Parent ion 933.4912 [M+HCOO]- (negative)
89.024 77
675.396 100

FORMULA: C41H76O20
FRAGMENTS: 89.024 C3H5O3-
CLASS: Lipids and lipid-like molecules > Fatty Acyls > Fatty acyl glycosides
SMILES: COC(=O)CC(CCCCCCCCCCCC(CCCCCC(C)OC1OC(CO)C(O)C(O)C1O)OC1OC(CO)C(O)C(O)C1O)OC1OC(CO)C(O)C(O)C1O
INSTRUMENT: Orbitrap ID-X
COLLISION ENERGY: NCE 20
